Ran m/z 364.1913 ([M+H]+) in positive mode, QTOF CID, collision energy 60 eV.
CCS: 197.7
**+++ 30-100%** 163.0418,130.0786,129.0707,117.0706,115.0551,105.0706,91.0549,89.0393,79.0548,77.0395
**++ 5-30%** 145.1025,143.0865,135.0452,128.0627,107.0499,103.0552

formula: C23H25NO3
smiles: Cc1ccccc1C1CC(N(C(=O)c2ccc(CC(=O)O)cc2)C2CC2)C1
